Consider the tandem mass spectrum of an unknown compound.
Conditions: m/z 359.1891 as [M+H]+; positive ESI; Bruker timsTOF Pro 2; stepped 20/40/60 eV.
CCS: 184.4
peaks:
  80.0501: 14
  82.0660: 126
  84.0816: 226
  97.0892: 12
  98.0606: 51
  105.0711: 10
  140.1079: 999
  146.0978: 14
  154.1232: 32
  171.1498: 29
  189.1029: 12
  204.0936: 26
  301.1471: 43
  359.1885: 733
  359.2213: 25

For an [M+H]+ ion, the uncharged species has mass 359.1891 - 1.0073 = 358.1818 Da.
Formula: C19H23FN4O2, +3.7 ppm, RDBE 10 (one of 58 candidates at 10 ppm).
Breaking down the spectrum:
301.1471 C16H18FN4O+, loss of C3H6O
140.1079 C8H14NO+, loss of C11H10FN3O
98.0606 C5H8NO+, loss of C14H16FN3O
84.0816 C5H10N+, loss of C14H14FN3O2
82.0660 C5H8N+, loss of C14H16FN3O2
Fragment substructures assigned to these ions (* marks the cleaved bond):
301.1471 *C1CCN(CC(=O)Nc2cc(C)nn2-c2ccccc2F)C1
140.1079 *CN1CCC(OCC=C)C1
84.0816 *CN1CCC(*)C1
82.0660 *CN1CCC(*)C1
The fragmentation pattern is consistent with C=CCOC1CCN(CC(=O)Nc2cc(C)nn2-c2ccccc2F)C1, formula C19H23FN4O2.
